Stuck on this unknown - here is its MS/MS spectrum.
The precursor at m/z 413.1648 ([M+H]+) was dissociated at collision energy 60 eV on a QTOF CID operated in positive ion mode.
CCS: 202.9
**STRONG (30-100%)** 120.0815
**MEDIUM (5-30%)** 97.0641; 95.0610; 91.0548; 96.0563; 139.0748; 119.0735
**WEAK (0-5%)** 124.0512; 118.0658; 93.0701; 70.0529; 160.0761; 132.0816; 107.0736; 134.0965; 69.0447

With [M+H]+ as the ion type, we get M = 413.1648 - 1.0073 = 412.1575.
Candidates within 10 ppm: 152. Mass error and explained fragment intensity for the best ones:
C14H24N10OS2 -0.2 ppm, 100%
C21H21F5N2O +0.3 ppm, 100%
C21H22ClFN6 -0.8 ppm, 100%
C21H24N4O3S +1.5 ppm, 100%
C13H20N10O6 +1.9 ppm, 100%
Equal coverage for C21H24N4O3S and C13H20N10O6 in the MS/MS; the formula we report is C21H24N4O3S (+1.5 ppm, RDBE 12).
Annotated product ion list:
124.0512 C5H6N3O+, loss of C16H19NO2S
120.0815 C8H10N+, loss of C13H15N3O3S
119.0735 C8H9N+, loss of C13H16N3O3S
118.0658 C8H8N+, loss of C13H17N3O3S
96.0563 C4H6N3+, loss of C17H19NO3S
91.0548 C7H7+, loss of C14H18N4O3S
Rough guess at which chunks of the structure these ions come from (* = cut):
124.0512 *C(=O)Nc1cnn(C)c1
120.0815 *CN(*)c1ccc(C)cc1
119.0735 *CN(*)c1ccc(C)cc1
118.0658 *CN(*)c1ccc(C)cc1
Assigned: N-(1-methyl-1H-pyrazol-4-yl)-3-[N-(4-methylphenyl)-4-methylbenzenesulfonamido]propanamide / C21H24N4O3S / Cc1ccc(N(CCC(=O)Nc2cnn(C)c2)S(=O)(=O)c2ccc(C)cc2)cc1
